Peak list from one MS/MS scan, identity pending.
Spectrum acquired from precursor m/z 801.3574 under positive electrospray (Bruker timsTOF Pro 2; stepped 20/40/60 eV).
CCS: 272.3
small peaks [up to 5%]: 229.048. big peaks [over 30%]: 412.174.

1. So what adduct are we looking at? [2M+Na]+
2. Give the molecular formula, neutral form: C21H27NO6
3. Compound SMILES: COc1c(C)c2c(c(O)c1CC=C(C)CCC(=O)N1CC(C)(O)C1)C(=O)OC2
